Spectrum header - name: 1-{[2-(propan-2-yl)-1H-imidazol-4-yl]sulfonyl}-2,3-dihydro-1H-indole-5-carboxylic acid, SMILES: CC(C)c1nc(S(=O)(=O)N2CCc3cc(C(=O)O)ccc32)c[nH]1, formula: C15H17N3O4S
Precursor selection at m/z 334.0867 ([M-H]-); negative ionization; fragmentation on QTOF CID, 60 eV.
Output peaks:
109.0408 999
108.0695 815 C6H8N2-
124.0640 354
65.0144 189 C3HN2-
116.0507 93 C8H6N-
109.0775 89 C6H9N2-
117.0592 51 C8H7N-
